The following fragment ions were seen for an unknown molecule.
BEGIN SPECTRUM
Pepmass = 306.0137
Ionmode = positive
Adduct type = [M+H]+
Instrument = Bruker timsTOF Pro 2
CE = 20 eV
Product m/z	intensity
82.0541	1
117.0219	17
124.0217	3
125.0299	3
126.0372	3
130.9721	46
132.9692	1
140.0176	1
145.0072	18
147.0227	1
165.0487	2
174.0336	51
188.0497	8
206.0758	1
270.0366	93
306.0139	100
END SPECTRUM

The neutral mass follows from [M+H]+ as 306.0137 - 1.0073 = 305.0064 Da.
Within 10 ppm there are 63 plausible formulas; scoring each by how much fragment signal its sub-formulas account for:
C10H9ClF5NS -0.1 ppm, 90%
C10H12ClN3O2S2 +1.6 ppm, 98%
C7H10ClF2N3O4S +5.1 ppm, 99%
Rather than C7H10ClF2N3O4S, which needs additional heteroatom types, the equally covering C10H12ClN3O2S2 is selected (+1.6 ppm, RDBE 6).
Fragment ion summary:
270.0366 C10H12N3O2S2+, loss of hydrogen chloride (ClH)
188.0497 C6H10N3O2S+, loss of C4H3ClS
174.0336 C5H8N3O2S+, loss of C5H5ClS
145.0072 C4H5N2O2S+, loss of C6H8ClNS
130.9721 C5H4ClS+, loss of C5H9N3O2S
Compound: N(C)(Cc1ccc(Cl)s1)S(=O)(=O)c1ccnn1C; Formula: C10H12ClN3O2S2
